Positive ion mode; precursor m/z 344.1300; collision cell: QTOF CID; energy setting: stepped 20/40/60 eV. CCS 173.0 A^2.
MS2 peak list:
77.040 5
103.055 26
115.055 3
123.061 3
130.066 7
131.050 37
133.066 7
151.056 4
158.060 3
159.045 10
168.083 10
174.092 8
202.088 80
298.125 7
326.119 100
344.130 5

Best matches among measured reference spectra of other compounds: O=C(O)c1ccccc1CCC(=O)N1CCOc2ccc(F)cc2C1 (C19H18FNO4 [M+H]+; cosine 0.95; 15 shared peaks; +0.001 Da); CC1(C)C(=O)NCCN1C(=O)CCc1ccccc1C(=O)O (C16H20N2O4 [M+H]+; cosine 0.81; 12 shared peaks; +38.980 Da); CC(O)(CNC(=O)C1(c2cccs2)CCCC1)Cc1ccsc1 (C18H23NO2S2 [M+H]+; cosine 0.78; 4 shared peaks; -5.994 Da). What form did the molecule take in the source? [M+H]+. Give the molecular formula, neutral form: C19H18FNO4. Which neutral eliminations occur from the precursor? H2O (water) to 326.119, CH2O2 (formic acid (or H2O + CO)) to 298.125. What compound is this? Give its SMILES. c1cccc(C(=O)O)c1CCC(=O)N1CCOc2cccc(F)c2C1.
